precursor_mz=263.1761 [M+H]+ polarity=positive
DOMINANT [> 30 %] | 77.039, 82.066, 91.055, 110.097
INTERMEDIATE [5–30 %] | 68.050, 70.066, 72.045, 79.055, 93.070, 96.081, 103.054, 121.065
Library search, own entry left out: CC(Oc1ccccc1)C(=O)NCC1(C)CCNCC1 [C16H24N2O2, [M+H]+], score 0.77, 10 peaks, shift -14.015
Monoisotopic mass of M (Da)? 262.1681
Which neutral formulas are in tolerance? C8H22N8S (0.0 ppm), C15H22N2O2 (+2.7 ppm), C14H27ClO2 (-4.3 ppm); 7 CHNOPSFCl formulas within 10 ppm
Neutral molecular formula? C15H22N2O2
What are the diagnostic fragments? 77.039 = phenyl
Structural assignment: CC1CCC(C(N)=O)CN1CCOc1ccccc1
Instrument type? Bruker timsTOF Pro 2
Collision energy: 60 eV
Collision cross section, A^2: 161.8
